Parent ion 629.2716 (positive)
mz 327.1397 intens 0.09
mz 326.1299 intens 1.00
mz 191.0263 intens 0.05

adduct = [2M+Na]+
formula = C16H21N3OS
smiles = CCc1nc(NC(=O)c2cc(C)n(C3CC3)c2C)sc1C
instrument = Bruker timsTOF Pro 2
collision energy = 40 eV
ccs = 265.1
